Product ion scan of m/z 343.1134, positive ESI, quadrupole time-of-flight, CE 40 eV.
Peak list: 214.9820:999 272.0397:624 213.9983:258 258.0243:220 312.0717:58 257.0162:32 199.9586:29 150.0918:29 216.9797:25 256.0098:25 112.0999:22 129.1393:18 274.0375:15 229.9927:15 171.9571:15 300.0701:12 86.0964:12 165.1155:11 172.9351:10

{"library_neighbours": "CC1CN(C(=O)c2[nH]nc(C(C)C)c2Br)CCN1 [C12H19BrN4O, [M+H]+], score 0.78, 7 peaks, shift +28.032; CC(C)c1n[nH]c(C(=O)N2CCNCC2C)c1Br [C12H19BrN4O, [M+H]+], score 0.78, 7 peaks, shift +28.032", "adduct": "[M+H]+", "neutral_mass": "342.1055", "formula": "C14H23BrN4O", "smiles": "CC(C)c1n[nH]c(C(=O)N2CCN(C)C(C)C2C)c1Br"}
